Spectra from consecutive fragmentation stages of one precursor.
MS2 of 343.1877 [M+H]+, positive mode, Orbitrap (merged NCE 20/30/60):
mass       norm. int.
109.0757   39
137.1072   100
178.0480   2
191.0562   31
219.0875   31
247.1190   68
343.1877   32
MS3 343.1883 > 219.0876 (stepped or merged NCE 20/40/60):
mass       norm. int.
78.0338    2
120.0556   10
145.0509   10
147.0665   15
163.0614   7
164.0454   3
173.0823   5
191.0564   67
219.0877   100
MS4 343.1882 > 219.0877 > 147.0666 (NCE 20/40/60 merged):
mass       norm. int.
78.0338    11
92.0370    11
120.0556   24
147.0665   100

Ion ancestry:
C17H23N6O2+ -(C7H12N2)-> C10H11N4O2+ -(C3H4O2)-> C7H7N4+
1. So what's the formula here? C17H22N6O2
2. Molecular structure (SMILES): c12cc(C(=O)O)cnc1n(CC)c(NCCCn1nc(C)cc1C)n2
